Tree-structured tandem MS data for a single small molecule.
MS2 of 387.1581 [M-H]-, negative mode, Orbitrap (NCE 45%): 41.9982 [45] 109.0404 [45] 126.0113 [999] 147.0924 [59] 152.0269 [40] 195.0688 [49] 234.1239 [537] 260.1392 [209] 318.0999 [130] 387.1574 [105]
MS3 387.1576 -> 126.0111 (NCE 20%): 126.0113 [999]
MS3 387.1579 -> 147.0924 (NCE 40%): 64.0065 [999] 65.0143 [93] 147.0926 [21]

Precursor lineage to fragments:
C20H24ClN4O2- -(C14H19N3O2)-> C6H5ClN-
C20H24ClN4O2- -(C11H13ClN2O2)-> C9H11N2-
formula	C20H25ClN4O2
smiles	O=c1cc(N2CCN(c3cccc(Cl)c3)CC2)[nH]c(=O)n1C1CCCCC1
